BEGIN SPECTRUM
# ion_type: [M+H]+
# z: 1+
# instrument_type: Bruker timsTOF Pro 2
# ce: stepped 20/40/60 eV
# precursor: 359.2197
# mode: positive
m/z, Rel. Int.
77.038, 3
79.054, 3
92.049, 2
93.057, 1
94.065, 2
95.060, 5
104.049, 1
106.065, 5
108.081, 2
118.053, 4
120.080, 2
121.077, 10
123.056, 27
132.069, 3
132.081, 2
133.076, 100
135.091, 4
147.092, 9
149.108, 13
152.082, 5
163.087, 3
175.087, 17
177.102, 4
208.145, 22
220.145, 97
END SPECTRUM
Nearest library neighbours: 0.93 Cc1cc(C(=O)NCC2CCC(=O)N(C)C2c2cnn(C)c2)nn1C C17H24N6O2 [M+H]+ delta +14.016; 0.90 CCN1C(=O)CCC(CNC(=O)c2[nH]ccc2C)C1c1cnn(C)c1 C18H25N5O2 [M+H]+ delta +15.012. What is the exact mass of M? 358.2117. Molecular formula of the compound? C18H26N6O2. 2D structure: CCN1C(=O)CCC(CNC(=O)c2cc(C)n(C)n2)C1c1cnn(C)c1.
